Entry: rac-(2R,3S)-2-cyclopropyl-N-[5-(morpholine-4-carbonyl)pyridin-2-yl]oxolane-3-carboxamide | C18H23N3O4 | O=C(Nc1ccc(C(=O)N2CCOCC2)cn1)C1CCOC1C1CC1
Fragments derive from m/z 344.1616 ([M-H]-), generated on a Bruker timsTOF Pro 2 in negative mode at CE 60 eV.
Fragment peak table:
m/z 92.013 intensiteit 98; m/z 93.046 intensiteit 694; m/z 94.031 intensiteit 64; m/z 204.073 intensiteit 65; m/z 206.093 intensiteit 1000
Ion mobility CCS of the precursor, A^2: 193.9
